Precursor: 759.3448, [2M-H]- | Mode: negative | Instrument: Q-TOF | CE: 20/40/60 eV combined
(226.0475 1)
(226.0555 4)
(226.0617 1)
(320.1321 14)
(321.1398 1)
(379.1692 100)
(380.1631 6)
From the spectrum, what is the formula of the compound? C19H28N2O4S. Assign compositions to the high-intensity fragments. 226.0555 C10H12NO3S-. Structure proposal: CC1(C)Cc2cccc(S(=O)(=O)NC(CC(N)=O)C3CCCCC3)c2O1.
